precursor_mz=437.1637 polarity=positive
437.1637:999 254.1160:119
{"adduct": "[M+H]+", "formula": "C23H24N4O3S", "smiles": "COc1ccc2nc(-c3ccc(C)c(NS(=O)(=O)c4cc(C)c(C)cc4C)c3)cn2n1", "instrument": "Orbitrap ID-X", "collision_energy": "20% (normalized)"}
